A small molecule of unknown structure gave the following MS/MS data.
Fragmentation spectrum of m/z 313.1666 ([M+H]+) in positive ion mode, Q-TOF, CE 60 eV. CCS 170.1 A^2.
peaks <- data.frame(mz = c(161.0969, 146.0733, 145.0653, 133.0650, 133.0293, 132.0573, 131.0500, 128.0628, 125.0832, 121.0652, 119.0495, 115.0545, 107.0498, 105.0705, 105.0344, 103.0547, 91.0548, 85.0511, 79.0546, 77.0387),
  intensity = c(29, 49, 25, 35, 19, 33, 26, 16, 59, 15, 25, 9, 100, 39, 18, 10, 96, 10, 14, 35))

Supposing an [M+H]+ ion, M works out to 313.1666 - 1.0073 = 312.1593 Da.
Mass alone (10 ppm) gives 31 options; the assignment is C17H20N4O2, error +2.2 ppm, RDBE 10.
Diagnostic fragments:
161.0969 C11H13O+, loss of C6H8N4O
133.0650 C9H9O+, loss of C8H12N4O
125.0832 C5H9N4+, loss of C12H12O2
107.0498 C7H7O+, loss of C10H14N4O
105.0705 C8H9+, loss of C9H12N4O2
91.0548 C7H7+, loss of C10H14N4O2; benzyl/tropylium
77.0387 C6H5+, loss of C11H16N4O2; phenyl
Correct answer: CC1(C)CC(C(=O)Nc2nncn2C2CC2)c2ccccc2O1 with formula C17H20N4O2
